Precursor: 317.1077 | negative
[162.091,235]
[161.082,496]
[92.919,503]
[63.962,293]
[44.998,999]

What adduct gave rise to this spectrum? [M-H]-
Monoisotopic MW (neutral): 318.1150
Formula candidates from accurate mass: C15H18N4O2S (-0.2 ppm), C15H24ClO3P (-0.6 ppm), C12H22ClF3N2S (+1.7 ppm), C10H21F3N4S2 (-3.1 ppm), C9H24Cl2N6S (-3.3 ppm); 29 CHNOPSFCl formulas within 5 ppm
Which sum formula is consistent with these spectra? C15H18N4O2S
Can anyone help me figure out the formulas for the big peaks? 162.091 C8H10N4-; 63.962 O2S-
Number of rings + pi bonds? 9
What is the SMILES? O=S(=O)(Cc1ccccc1)Nc1cnc(N2CCCC2)nc1
Which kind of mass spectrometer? Orbitrap ID-X
CE: 60% (normalized)
